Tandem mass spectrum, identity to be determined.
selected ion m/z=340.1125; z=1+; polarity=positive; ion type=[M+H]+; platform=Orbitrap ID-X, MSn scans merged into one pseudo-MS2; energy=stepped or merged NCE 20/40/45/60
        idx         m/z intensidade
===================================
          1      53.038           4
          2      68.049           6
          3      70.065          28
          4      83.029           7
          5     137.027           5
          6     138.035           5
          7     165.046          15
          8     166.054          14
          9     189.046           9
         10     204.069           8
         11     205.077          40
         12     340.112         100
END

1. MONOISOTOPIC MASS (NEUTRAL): 339.1053
2. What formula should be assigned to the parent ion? C15H19FN3O3S+
3. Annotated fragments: 205.077 C11H10FN2O+, 189.046 C10H6FN2O+, 165.046 C8H6FN2O+, 70.065 C4H8N+, 68.049 C4H6N+
4. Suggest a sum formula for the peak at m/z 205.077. C11H10FN2O+
5. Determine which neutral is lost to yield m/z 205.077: C4H9NO2S
6. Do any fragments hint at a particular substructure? 70.065 = pyrrolinium (proline/pyrrolidine immonium)
7. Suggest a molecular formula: C15H18FN3O3S
8. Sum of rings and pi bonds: 8
9. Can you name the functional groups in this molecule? sulfonamide, benzene ring, pyrrolidine, aryl fluoride
10. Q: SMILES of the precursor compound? c1cc(F)cc2oc(N3CCC(N(C)S(=O)(=O)C4CC4)C3)nc12
